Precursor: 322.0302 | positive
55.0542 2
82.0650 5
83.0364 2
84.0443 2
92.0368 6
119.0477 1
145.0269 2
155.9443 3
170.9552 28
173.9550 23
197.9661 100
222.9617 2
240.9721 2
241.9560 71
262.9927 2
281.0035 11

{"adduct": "[M+H]+", "formula": "C12H12BrN5O", "precursor_ion": "C12H13BrN5O+", "smiles": "CCC(CC#N)NC(=O)c1nnc2ccc(Br)cn12", "instrument": "Orbitrap ID-X", "collision_energy": "NCE 45"}
